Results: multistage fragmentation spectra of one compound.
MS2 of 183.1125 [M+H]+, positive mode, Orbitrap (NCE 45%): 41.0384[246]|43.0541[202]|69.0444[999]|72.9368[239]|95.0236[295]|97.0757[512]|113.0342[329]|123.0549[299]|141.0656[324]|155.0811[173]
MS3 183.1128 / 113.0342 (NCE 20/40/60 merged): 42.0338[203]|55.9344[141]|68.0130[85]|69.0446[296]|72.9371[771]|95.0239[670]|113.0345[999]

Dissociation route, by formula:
C9H15N2O2+, minus C5H10 gives C4H5N2O2+
Formula	C9H14N2O2
Smiles	Cc1nn(C(C)(C)C)cc1C(=O)O
